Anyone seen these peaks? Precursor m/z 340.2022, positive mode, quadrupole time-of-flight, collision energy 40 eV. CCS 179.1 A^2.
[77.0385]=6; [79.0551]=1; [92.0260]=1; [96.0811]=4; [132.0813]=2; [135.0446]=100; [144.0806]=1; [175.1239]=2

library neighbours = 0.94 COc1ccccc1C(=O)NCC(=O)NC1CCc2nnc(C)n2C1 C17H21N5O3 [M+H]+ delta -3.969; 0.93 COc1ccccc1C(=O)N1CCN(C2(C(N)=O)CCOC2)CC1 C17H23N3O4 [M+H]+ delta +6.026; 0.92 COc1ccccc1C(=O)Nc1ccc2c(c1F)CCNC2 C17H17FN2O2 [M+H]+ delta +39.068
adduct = [M+H]+
candidate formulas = C20H25N3O2 (+0.7 ppm), C14H31Cl2N5 (-2.1 ppm), C12H29N5O4S (+2.6 ppm), C13H22FN9O (+5.3 ppm), C14H30ClN3O4 (+7.2 ppm); 29 CHNOPSFCl formulas within 10 ppm
formula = C20H25N3O2
groups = amide, methoxy, tertiary amine, benzene ring, pyridine, pyrrolidine
smiles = COc1ccccc1C(=O)N(C)CC1CCN(C)C1c1cccnc1
